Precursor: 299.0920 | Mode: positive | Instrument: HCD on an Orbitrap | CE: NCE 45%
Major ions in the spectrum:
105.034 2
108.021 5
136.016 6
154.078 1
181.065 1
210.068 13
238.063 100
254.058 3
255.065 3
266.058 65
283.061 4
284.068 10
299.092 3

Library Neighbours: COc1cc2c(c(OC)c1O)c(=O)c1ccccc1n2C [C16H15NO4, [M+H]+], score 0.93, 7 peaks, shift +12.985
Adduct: [M+H]+
Formula: C17H14O5
Fragments: 266.058 C16H10O4+, 238.063 C15H10O3+, 210.068 C14H10O2+
Np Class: Shikimates and Phenylpropanoids; Flavonoids; Flavones
Name: Mosloflavone
Smiles: COc1cc2oc(-c3ccccc3)cc(=O)c2c(O)c1OC
Reported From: Muntingia calabura, Mosla soochowensis, Mosla soochouensis, Mosla scabra, among others
